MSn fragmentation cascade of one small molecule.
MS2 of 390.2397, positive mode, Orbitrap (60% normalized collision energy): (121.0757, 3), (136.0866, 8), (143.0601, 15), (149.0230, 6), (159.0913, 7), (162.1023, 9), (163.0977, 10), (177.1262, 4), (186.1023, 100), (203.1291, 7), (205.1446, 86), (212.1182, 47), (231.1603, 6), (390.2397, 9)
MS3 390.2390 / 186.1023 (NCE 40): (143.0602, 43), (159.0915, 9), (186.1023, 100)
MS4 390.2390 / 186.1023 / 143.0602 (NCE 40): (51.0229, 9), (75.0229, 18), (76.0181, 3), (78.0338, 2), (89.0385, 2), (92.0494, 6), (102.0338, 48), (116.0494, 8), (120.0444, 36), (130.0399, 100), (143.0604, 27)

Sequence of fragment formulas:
C22H28N7+, minus C11H16N4 gives C11H12N3+, minus C2H5N gives C9H7N2+
The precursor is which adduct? [M+H]+
From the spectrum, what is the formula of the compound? C22H27N7
Enter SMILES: Cc1cc(N2CCN(c3nc4ccccc4nc3C)CC2)nc(N2CCCC2)n1
